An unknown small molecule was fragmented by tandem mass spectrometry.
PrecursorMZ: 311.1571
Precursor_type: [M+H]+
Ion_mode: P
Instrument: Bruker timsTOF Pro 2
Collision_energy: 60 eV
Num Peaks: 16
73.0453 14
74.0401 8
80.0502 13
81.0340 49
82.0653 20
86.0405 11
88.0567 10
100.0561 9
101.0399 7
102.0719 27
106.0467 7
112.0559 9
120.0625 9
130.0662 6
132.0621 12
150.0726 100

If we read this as [M+H]+, the neutral should be 311.1571 - 1.0073 = 310.1498 Da.
Exam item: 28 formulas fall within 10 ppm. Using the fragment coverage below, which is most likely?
C16H20F2N2O2 +1.7 ppm, 59%
C13H21F3N2O3 -1.9 ppm, 59%
C9H17F3N8O +6.7 ppm, 59%
Fragment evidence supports C16H20F2N2O2 and C13H21F3N2O3 equally; accepted formula C16H20F2N2O2 at +1.7 ppm with RDBE 7.
Going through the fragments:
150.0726 C6H10F2NO+, loss of C10H11NO
102.0719 C5H9FN+, loss of C11H12FNO2
82.0653 C5H8N+, loss of C11H13F2NO2
81.0340 C5H5O+, loss of C11H16F2N2O
73.0453 C4H6F+, loss of C12H15FN2O2
The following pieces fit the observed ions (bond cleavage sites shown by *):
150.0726 *CN1CC(F)(F)CC1CO
Assigned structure O=C(CN1CC(F)(F)CC1CO)N1CCc2ccccc2C1; molecular formula C16H20F2N2O2.
